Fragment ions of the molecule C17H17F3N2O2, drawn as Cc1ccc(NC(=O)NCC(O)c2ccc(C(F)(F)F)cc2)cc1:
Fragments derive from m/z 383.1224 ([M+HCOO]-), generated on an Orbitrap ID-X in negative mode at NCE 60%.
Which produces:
high:
41.9980 [CNO-]; 145.0261; 202.0473
mid:
44.9976; 106.0656 [C7H8N-]; 155.0305; 175.0367; 182.0412
low:
187.0363
